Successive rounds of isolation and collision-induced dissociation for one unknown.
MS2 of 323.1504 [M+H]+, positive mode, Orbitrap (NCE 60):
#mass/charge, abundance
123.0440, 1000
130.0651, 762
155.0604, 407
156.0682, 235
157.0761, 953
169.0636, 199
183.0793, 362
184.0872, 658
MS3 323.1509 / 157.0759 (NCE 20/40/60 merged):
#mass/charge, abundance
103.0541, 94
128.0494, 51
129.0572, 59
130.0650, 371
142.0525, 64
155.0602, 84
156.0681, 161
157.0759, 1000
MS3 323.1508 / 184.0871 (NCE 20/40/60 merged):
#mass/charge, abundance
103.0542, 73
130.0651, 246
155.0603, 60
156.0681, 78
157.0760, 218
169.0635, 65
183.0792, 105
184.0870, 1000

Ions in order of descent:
C18H19N4O2+, minus C8H10N2O2 gives C10H9N2+
C18H19N4O2+, minus C7H9NO2 gives C11H10N3+
Q: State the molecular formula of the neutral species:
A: C18H18N4O2
Q: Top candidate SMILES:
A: c1(C)cc(C(=O)N2CCc3[nH]cnc3C2c2cccnc2)oc1C
